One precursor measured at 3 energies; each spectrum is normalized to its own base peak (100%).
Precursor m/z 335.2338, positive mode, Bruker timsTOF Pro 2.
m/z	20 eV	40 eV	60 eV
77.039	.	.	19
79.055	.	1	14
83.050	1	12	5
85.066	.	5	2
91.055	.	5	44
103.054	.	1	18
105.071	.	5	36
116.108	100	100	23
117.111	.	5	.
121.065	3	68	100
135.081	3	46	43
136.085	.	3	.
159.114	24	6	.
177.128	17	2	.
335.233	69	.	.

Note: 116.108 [C6H14NO+] is the top peak at low CE, replaced by 121.065 [C8H9O+] once the energy is high.
adduct: [M+H]+
fragments: 177.128 C12H17O+; 159.114 C7H15N2O2+; 121.065 C8H9O+; 116.108 C6H14NO+; 105.071 C8H9+; 103.054 C8H7+; 91.055 C7H7+; 83.050 C5H7O+
formula: C19H30N2O3
smiles: COc1cccc(C(NC(=O)N(C)CC2CCOC2)C(C)(C)C)c1
